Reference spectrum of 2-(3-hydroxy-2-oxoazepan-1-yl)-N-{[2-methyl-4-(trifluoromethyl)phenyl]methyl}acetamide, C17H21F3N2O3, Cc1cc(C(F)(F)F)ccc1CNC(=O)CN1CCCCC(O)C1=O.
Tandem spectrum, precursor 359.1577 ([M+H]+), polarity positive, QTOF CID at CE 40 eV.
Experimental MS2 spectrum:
70.0632 4 C4H8N+
85.0652 12 C5H9O+
96.0797 5 C6H10N+
114.0916 100 C6H12NO+
142.0871 70 C7H12NO2+
170.0834 12
170.0867 4
171.0718 3
CCS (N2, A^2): 186.6
